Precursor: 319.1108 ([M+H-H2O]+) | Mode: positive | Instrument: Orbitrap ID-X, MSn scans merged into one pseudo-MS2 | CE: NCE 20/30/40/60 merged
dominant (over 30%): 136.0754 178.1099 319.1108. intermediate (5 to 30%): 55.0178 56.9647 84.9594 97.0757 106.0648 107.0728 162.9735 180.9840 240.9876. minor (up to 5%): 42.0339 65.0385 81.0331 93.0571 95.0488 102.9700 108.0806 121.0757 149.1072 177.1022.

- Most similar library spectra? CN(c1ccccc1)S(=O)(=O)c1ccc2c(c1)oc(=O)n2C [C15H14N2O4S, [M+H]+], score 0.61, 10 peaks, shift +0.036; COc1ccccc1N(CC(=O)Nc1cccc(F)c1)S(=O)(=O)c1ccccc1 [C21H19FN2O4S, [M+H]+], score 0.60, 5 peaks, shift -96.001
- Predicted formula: C16H20N2O4S
- Can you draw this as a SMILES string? O=S(=O)(c1ccccc1)N1CCN(CC(O)c2ccco2)CC1
